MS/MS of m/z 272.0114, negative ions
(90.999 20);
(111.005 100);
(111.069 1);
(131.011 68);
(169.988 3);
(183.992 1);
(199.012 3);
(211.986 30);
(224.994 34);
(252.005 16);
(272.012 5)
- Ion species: [M-H]-
- Neutral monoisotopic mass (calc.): 273.0184
- Top-ranked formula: C10H6F3N3OS
- What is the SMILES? Cc1nsc(NC(=O)c2c(F)cc(F)cc2F)n1
- Which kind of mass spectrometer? Bruker timsTOF Pro 2
- Collision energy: stepped 20/40/60 eV
- Collision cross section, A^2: 152.9
